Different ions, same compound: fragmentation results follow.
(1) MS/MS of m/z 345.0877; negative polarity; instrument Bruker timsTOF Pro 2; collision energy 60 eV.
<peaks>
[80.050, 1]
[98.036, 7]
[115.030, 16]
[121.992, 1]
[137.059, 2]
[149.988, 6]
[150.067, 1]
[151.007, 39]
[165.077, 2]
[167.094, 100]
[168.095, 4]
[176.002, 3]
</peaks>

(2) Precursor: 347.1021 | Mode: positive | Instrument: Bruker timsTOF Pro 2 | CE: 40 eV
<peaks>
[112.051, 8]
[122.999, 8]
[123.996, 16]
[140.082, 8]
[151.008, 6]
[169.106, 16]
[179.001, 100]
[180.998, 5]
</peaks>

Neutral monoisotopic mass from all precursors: 346.0950 from 345.0877 as [M-H]-, 346.0948 from 347.1021 as [M+H]+.
Question: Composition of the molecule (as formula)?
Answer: C15H15ClN6O2
Question: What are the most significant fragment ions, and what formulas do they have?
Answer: from the [M-H]- precursor, 176.002 C8H3ClN3-; 167.094 C7H11N4O-; 151.007 C7H4ClN2-; 115.030 C7H3N2-; 98.036 C3H4N3O-
Question: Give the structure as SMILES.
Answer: O=C(c1n[nH]c2ccc(Cl)cc12)N1CCCC(c2nc(=O)[nH][nH]2)C1
Question: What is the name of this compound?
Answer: 5-[1-(5-chloro-1H-indazole-3-carbonyl)piperidin-3-yl]-2,3-dihydro-1H-1,2,4-triazol-3-one
